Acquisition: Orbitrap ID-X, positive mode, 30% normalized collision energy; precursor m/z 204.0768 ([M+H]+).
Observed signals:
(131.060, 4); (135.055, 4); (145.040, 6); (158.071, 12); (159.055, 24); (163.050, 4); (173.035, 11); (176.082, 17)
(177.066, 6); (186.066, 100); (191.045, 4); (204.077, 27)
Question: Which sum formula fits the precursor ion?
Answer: C10H10N3O2+
Question: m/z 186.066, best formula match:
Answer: C10H8N3O+
Question: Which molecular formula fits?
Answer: C10H9N3O2
Question: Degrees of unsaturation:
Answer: 8
Question: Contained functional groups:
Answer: carboxylic acid; pyridine; pyrazole
Question: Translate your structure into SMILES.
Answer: Cn1cc(-c2ncccc2C(=O)O)cn1
